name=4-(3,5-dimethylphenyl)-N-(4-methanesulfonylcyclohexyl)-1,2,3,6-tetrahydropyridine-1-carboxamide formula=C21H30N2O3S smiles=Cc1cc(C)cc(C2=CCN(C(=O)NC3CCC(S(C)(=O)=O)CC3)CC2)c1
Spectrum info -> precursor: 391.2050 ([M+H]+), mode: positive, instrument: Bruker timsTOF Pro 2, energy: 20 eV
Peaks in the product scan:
x 214.1231 RelativeIntensity 100 assignment C14H16NO+
x 391.2055 RelativeIntensity 94 assignment C21H31N2O3S+
x 171.1179 RelativeIntensity 11 assignment C13H15+
x 178.0902 RelativeIntensity 8 assignment C7H16NO2S+
x 233.0967 RelativeIntensity 7
x 188.1440 RelativeIntensity 7 assignment C13H18N+
x 157.1019 RelativeIntensity 5 assignment C12H13+
x 185.0970 RelativeIntensity 4 assignment C13H13O+
x 186.1283 RelativeIntensity 3 assignment C13H16N+
x 159.1176 RelativeIntensity 2 assignment C12H15+
